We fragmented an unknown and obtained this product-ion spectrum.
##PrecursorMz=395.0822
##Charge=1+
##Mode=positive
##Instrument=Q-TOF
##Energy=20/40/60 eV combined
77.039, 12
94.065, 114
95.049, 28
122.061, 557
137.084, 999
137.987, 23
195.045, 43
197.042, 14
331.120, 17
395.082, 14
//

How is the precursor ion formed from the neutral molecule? [M+H]+
Suggest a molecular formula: C18H19ClN2O4S
Predicted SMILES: COc1ccccc1N(C)S(=O)(=O)c1ccc(Cl)c(C(=O)N2CCC2)c1
